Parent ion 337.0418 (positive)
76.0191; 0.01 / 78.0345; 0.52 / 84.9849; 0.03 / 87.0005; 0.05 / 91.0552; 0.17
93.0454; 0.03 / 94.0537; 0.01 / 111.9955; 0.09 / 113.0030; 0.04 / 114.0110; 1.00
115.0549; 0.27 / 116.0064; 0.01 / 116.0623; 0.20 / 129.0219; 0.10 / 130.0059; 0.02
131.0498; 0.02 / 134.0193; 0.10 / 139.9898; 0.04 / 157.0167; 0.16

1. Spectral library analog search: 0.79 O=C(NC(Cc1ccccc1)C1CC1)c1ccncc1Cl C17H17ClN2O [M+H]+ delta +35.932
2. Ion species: [M+H]+
3. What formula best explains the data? C15H13ClN2O3S
4. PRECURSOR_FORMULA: C15H14ClN2O3S+
5. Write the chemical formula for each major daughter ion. 116.0623 C9H8+; 115.0549 C9H7+; 114.0110 C5H5ClN+; 91.0552 C7H7+; 78.0345 C5H4N+
6. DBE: 10
7. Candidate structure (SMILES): O=C(NC1CCS(=O)(=O)c2ccccc21)c1ccncc1Cl
8. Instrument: Bruker timsTOF Pro 2
9. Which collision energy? 60 eV
10. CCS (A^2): 179.2
